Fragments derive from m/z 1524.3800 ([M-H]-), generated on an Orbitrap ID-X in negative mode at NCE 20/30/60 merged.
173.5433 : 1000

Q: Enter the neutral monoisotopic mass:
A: 1525.3899
Q: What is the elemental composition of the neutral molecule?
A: C59H79N15O21S6
